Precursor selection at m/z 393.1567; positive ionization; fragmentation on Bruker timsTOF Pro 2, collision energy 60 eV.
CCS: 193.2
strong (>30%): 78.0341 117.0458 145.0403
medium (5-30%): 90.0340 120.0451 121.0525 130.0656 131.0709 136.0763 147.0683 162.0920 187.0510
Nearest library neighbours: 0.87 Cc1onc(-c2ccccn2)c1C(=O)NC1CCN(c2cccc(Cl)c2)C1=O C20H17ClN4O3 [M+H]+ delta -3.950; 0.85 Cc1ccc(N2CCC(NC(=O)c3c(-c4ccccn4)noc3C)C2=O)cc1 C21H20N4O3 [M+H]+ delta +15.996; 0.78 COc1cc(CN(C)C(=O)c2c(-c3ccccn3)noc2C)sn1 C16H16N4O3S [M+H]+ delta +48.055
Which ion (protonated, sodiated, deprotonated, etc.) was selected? [M+H]+
How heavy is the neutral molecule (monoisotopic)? 392.1485
Suggest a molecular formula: C21H20N4O4
Fragment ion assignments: 145.0403 C8H5N2O+, 117.0458 C7H5N2+, 78.0341 C5H4N+
Connectivity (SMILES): COc1ccccc1N1CCC(NC(=O)c2c(-c3ccccn3)noc2C)C1=O
